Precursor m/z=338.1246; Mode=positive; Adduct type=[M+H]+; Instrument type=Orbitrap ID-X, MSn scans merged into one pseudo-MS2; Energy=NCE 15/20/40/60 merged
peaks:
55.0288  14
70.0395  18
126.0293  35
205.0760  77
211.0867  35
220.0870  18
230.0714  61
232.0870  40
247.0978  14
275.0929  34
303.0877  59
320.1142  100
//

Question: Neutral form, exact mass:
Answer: 337.1175
Question: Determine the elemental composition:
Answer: C17H15N5O3
Question: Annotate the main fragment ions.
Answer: 320.1142 C17H14N5O2+; 303.0877 C17H11N4O2+; 275.0929 C16H11N4O+; 211.0867 C13H11N2O+; 126.0293 C4H4N3O2+
Question: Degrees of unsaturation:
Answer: 13
Question: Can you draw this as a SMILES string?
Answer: Nc1c(C(=O)Nc2ccccc2Nc2ccccc2)[nH]c(=O)[nH]c1=O
Question: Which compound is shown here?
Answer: 5-amino-2,6-dioxo-N-[2-(phenylamino)phenyl]-1,2,3,6-tetrahydropyrimidine-4-carboxamide
